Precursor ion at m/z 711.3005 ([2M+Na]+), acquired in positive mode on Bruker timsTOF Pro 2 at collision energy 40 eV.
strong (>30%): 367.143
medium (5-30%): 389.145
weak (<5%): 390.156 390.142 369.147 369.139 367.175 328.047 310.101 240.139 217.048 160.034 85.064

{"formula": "C19H24N2O2S", "smiles": "COc1ccccc1CCC(=O)N1CCCC(c2nc(C)cs2)C1"}
